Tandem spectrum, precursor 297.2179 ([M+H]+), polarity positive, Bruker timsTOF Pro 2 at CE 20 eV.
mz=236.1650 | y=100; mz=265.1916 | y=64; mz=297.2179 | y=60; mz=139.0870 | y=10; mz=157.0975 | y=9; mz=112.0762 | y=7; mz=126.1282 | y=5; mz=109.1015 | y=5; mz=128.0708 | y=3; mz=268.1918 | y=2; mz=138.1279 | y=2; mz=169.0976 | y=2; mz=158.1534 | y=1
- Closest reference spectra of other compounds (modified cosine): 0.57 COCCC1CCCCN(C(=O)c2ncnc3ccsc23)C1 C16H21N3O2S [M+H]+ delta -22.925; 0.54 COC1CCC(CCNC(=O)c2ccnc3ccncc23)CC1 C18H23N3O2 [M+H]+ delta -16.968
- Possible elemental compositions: C16H28N2O3 (+2.1 ppm), C10H29N6O2P (+5.6 ppm), C14H25FN6 (-6.2 ppm), C16H28F4 (-7.1 ppm), C16H31ClF2 (+8.1 ppm); 10 CHNOPSFCl formulas within 10 ppm
- Identify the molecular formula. C16H28N2O3
- SMILES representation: COCCC1(CNC(=O)C2(C)CCC(=O)NC2)CCCC1
- Known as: N-{[1-(2-methoxyethyl)cyclopentyl]methyl}-3-methyl-6-oxopiperidine-3-carboxamide
